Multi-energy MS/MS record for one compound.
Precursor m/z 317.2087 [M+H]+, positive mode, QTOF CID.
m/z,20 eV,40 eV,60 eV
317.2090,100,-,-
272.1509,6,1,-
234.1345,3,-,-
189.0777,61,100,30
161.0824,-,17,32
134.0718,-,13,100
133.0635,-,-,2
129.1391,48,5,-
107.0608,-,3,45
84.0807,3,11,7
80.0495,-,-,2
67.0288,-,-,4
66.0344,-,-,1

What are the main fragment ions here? 189.0777 C9H9N4O+, 161.0824 C8H9N4+, 129.1391 C7H17N2+, 107.0608 C6H7N2+, 84.0807 C5H10N+
So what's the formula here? C16H24N6O
Proposed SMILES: C1CN(C(=O)Cc2nc3nc(C)cc(C)n3n2)CCC1N(C)C
